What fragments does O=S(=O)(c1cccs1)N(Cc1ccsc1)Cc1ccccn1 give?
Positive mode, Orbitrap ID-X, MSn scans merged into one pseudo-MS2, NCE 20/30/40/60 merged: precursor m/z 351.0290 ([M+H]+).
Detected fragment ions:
- 44.9793;30
- 51.0229;4
- 53.0385;24
- 68.9792;3
- 97.0104;100
- 110.0598;2
- 171.0222;2
- 351.0286;12
